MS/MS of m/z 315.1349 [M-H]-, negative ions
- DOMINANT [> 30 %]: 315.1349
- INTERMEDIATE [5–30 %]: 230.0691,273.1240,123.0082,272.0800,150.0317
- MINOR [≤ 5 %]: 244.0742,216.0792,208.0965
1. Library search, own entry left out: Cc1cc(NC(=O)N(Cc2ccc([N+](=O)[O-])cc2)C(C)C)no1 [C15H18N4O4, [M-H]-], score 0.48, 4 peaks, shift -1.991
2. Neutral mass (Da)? 316.1423
3. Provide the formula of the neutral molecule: C17H20N2O4
4. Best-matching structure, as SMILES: c1cc(OC(C)C)c(OC)cc1C(=O)NN=Cc1ccc(C)o1
5. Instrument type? Orbitrap ID-X
6. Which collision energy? NCE 20%
